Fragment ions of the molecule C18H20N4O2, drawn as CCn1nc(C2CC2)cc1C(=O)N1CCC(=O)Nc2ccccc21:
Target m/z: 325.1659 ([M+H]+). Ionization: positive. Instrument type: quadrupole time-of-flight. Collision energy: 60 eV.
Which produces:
77.0393  57; 80.0498  6; 92.0504  7; 107.0611  4; 119.0611  31; 135.0562  100; 145.0771  4; 147.0566  4; 156.0689  4; 163.0877  7; 182.0854  7; 225.1145  7
CCS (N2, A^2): 177.3
